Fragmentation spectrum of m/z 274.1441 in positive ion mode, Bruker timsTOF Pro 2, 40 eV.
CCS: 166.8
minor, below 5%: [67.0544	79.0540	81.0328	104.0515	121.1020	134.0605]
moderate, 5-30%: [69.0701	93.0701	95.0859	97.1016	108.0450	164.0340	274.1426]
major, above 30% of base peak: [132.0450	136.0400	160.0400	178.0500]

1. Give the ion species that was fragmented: [M+H-NH3]+
2. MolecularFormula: C16H22N2O3
3. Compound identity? 5-hydroxy-2-[2-(2-methylcyclohexyl)acetamido]benzamide
4. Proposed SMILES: C1(CC(=O)Nc2ccc(O)cc2C(N)=O)CCCCC1C
